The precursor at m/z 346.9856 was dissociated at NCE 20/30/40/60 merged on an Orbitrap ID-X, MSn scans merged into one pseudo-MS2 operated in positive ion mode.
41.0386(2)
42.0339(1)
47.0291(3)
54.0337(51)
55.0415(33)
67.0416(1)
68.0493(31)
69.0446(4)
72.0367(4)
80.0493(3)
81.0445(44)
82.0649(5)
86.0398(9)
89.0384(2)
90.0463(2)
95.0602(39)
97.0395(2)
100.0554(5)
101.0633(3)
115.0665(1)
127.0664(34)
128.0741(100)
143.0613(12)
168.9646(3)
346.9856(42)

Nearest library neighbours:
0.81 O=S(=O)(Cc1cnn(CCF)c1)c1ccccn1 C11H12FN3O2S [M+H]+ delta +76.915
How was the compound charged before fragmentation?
[M+H]+
Identify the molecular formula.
C12H12BrFN2O2S
Identify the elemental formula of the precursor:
C12H13BrFN2O2S+
Give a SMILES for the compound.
O=S(=O)(Cc1cnn(CCF)c1)c1ccccc1Br
